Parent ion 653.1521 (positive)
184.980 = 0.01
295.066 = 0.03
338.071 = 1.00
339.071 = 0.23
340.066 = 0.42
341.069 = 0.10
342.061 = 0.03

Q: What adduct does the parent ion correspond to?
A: [2M+Na]+
Q: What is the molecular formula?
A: C13H18ClN3O2S
Q: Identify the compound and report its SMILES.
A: NC(=O)N1CCCC(C(=O)NCCc2ccc(Cl)s2)C1
Q: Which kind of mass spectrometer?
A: Bruker timsTOF Pro 2
Q: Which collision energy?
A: 60 eV
Q: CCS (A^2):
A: 240.4
